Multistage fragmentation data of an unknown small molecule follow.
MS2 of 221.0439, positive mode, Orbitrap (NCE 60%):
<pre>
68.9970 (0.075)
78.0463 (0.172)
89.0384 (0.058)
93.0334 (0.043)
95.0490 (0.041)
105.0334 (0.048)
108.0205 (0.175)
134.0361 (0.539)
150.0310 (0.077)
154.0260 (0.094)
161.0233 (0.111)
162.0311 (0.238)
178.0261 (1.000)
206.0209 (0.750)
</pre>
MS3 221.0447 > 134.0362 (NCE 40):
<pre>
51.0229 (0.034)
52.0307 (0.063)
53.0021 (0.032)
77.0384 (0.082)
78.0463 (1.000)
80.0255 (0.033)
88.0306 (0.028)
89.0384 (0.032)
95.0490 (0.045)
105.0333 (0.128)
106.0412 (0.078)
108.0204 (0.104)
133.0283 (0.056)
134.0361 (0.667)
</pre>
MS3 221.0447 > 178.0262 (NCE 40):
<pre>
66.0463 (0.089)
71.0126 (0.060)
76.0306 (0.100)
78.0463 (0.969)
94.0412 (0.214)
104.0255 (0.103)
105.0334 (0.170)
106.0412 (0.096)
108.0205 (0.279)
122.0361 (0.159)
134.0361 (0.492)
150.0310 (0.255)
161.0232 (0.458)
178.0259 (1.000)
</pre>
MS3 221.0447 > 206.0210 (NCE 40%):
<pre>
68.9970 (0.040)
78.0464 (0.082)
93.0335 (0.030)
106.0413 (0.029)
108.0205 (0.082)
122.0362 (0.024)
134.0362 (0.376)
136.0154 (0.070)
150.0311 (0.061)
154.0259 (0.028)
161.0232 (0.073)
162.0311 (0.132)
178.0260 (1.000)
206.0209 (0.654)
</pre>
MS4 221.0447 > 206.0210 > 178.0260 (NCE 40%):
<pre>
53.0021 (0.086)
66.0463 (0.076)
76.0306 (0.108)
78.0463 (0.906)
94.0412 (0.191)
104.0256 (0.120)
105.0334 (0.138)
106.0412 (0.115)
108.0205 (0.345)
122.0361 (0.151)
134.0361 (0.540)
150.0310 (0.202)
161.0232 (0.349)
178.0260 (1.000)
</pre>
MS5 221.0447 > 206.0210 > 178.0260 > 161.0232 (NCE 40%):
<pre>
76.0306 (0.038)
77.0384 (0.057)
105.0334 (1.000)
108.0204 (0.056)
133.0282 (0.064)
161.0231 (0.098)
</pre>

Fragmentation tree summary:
C11H9O5+ -(C3H3O3)-> C8H6O2+
C11H9O5+ -(C2H3O)-> C9H6O4+
C11H9O5+ -(CH3)-> C10H6O5+ -(CO)-> C9H6O4+ -(HO)-> C9H5O3+
Q: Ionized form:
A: [M+H]+
Q: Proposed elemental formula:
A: C11H8O5
Q: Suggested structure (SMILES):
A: COc1cccc2oc(C(=O)O)cc(=O)c12
Q: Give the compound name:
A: 5-METHOXY-4-OXO-4H-CHROMENE-2-CARBOXYLIC ACID
